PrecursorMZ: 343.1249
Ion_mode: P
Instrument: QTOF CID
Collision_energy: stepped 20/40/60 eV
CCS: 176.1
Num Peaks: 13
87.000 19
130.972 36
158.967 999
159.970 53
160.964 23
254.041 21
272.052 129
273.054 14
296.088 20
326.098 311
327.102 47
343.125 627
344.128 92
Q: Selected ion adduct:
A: [M+H]+
Q: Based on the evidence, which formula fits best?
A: C16H23ClN2O2S
Q: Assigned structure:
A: Cc1csc(C(=O)N2CCC(C3CC(N)CCO3)CC2)c1Cl
